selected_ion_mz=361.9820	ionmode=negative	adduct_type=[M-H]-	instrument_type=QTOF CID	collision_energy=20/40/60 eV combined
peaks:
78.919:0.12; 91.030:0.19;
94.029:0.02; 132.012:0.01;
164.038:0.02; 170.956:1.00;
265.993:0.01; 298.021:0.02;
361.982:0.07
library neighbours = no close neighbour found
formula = C11H14BrN3O4S
smiles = c1nccc(NC(=O)NC2CS(=O)(=O)CC2OC)c1Br
name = 1-(3-bromopyridin-4-yl)-3-(4-methoxy-1,1-dioxo-1lambda6-thiolan-3-yl)urea
